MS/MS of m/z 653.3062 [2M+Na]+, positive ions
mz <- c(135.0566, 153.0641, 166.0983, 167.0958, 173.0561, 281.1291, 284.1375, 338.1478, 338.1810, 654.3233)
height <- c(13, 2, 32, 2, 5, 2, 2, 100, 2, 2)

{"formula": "C17H21N3O3", "fragments": "338.1478 C17H21N3NaO3+; 166.0983 C8H12N3O+", "smiles": "c1(C(=O)N2CCOCC2C)cnn(-c2ccccc2)c1COC", "instrument": "Bruker timsTOF Pro 2", "collision_energy": "stepped 20/40/60 eV", "ccs": "250.9"}
